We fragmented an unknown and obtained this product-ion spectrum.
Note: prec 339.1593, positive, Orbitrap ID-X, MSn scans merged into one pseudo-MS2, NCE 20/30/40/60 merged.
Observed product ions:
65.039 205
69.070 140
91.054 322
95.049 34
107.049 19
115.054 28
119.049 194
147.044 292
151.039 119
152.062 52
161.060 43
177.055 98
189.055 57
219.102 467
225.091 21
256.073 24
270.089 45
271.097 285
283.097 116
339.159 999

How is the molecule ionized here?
[M+H]+
Q: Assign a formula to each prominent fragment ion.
271.097 C16H15O4+; 219.102 C13H15O3+; 151.039 C8H7O3+; 147.044 C9H7O2+; 119.049 C8H7O+; 91.054 C7H7+; 69.070 C5H9+; 65.039 C5H5+
Based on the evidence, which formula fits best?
C21H22O4
Which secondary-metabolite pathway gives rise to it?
Shikimates and Phenylpropanoids / Flavonoids
Groups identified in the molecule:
ketone; phenol; methoxy; benzene ring; prenyl
Canonical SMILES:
COc1cc2c(cc1CC=C(C)C)C(=O)CC(c1ccc(O)cc1)O2
Name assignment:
Bavachinin
